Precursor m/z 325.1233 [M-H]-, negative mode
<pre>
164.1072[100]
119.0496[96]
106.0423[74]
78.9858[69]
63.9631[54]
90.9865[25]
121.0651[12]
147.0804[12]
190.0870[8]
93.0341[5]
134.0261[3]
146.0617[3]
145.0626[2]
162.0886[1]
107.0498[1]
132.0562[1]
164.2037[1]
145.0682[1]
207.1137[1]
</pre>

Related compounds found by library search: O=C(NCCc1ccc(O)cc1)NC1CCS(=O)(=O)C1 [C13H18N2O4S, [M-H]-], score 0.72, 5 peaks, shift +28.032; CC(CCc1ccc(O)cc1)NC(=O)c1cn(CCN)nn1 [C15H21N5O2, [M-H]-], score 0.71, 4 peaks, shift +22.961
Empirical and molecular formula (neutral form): C15H22N2O4S
Fragment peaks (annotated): 164.1072 C10H14NO-; 119.0496 C8H7O-; 106.0423 C7H6O-
Name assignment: N-[4-(4-hydroxyphenyl)butan-2-yl]-1,1-dioxo-1lambda6-thiomorpholine-4-carboxamide
Propose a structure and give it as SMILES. CC(CCc1ccc(O)cc1)NC(=O)N1CCS(=O)(=O)CC1
Instrument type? Bruker timsTOF Pro 2
CE: 60 eV
CCS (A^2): 173.4
